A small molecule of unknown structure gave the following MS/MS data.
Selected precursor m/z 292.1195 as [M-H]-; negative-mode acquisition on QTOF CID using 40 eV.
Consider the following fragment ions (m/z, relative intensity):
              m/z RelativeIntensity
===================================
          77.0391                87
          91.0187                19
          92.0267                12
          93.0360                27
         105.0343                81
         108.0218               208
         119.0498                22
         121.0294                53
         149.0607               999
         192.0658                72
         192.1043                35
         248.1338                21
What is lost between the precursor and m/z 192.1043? C4H4O3. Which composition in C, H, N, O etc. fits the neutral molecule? C15H19NO5. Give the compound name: 4-[(3,4-dihydro-2H-1,5-benzodioxepin-7-yl)formamido]-3-methylbutanoic acid. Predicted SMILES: CC(CNC(=O)c1ccc2c(c1)OCCCO2)CC(=O)O.
